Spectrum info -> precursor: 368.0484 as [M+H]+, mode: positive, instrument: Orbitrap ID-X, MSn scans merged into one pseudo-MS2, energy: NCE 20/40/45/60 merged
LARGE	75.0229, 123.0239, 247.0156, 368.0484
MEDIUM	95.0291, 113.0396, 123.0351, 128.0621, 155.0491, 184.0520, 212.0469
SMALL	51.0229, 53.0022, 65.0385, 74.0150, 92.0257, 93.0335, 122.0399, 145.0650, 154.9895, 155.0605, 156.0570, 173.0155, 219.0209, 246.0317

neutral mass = 367.0411
formula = C20H11ClFNO3
smiles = O=C(Nc1ccc2c(=O)c3cccc(Cl)c3oc2c1)c1cccc(F)c1
